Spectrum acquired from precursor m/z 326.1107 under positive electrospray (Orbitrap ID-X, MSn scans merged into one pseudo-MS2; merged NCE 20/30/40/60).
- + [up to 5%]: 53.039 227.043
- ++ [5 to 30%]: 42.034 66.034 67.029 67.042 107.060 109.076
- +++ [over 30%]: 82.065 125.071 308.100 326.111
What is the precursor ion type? [M+H]+. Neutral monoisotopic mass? 325.1038. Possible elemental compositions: C14H25Cl2NOS (+0.1 ppm), C13H11N9O2 (-0.5 ppm), C15H14F3N3O2 (-1.2 ppm); 31 CHNOPSFCl formulas within 5 ppm. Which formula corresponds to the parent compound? C15H14F3N3O2. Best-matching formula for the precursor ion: C15H15F3N3O2+. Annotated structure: COc1ccc(C(F)(F)F)cc1NC(=O)c1nc(C)cc(C)n1.
